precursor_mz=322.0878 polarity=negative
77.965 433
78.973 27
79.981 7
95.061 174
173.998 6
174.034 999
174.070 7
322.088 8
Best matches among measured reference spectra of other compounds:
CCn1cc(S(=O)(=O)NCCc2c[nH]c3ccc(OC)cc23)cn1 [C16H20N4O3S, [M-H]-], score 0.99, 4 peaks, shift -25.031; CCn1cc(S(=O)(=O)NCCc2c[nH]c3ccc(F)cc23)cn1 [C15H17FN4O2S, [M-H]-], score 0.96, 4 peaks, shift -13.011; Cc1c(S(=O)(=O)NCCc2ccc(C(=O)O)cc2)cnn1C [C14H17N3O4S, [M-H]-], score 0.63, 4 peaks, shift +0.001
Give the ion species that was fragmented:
[M-H]-
Candidate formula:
C14H17N3O4S
Assign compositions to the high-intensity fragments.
174.034 C5H8N3O2S-, 95.061 C5H7N2-, 77.965 NO2S-
Elucidated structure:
Cc1c(S(=O)(=O)NCC(C(=O)O)c2ccccc2)cnn1C
Instrument:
Orbitrap ID-X
Which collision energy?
stepped or merged NCE 15/20/60
